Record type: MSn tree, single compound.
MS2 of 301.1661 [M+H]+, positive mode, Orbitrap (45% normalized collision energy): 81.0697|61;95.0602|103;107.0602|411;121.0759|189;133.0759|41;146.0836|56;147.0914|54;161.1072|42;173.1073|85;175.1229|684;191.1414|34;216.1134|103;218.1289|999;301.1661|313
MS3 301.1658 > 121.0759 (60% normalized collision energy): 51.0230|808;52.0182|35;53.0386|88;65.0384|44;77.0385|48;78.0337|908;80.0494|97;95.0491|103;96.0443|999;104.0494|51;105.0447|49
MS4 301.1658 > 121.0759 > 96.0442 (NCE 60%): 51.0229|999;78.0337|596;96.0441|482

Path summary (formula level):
C16H21N4O2+ -(C9H12N2O2)-> C7H9N2+
Question: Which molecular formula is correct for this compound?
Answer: C16H20N4O2
Question: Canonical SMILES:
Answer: Cc1cc(C(=O)NCC2CCN(c3ccccn3)CC2)no1
